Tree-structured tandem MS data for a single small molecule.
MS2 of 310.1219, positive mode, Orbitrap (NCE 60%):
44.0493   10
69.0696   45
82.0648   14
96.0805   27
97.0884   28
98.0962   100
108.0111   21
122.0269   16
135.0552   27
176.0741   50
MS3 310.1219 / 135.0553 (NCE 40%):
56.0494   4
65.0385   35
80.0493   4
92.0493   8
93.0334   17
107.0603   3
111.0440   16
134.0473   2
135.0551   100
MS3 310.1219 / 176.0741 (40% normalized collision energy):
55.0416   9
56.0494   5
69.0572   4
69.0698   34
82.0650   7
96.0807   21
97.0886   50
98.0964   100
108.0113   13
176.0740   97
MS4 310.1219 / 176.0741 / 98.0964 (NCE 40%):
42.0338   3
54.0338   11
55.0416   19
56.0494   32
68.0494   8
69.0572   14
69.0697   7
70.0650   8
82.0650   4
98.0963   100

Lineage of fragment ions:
C14H20N3O3S+, minus C7H13NO2S gives C7H7N2O+
C14H20N3O3S+, minus C7H6N2O gives C7H14NO2S+, minus CH2O2S gives C6H12N+
Q: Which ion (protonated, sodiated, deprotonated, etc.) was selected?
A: [M+H]+
Q: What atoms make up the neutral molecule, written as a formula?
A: C14H19N3O3S
Q: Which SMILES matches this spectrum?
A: CS(=O)(=O)N1CCC(CNc2nc3ccccc3o2)CC1
